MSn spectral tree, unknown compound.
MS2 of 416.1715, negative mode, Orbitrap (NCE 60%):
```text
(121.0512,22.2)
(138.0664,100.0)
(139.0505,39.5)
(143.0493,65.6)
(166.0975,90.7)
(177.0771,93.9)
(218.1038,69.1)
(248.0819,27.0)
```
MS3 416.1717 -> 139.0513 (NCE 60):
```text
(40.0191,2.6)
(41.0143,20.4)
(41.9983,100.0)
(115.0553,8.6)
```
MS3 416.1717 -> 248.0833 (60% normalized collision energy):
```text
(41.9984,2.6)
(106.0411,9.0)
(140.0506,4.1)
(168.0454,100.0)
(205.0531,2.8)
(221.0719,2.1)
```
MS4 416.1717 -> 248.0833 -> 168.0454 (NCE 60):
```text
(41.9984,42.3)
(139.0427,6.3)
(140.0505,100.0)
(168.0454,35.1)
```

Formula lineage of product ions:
C23H22N5O3- -(C8H12N2O2)-> C15H10N3O- -(C4H4N2)-> C11H6NO-
Q: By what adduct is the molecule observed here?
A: [M-H]-
Q: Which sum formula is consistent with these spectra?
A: C23H23N5O3
Q: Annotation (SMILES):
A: CCOc1ccc2ccccc2c1C(=O)Nc1cc(C)nn1-c1nc(=O)cc(CC)[nH]1
